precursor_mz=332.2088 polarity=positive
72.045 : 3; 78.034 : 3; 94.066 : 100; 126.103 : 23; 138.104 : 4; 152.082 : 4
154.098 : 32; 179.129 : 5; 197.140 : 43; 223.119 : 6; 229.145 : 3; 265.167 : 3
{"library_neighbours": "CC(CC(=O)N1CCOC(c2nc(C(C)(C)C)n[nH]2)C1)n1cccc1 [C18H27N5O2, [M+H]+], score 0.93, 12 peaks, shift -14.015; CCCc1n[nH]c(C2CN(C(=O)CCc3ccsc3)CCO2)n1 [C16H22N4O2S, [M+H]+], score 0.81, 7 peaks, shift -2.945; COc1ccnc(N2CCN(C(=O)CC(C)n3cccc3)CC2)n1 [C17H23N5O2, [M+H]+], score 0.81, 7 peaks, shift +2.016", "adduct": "[M+H]+", "formula": "C17H25N5O2", "fragments": "223.119 C10H15N4O2+; 197.140 C9H17N4O+; 154.098 C7H12N3O+; 126.103 C6H12N3+; 94.066 C6H8N+", "groups": "amide, morpholine", "smiles": "CCCc1n[nH]c(C2CN(C(=O)CC(C)n3cccc3)CCO2)n1", "instrument": "Bruker timsTOF Pro 2", "collision_energy": "40 eV", "ccs": "173.5"}
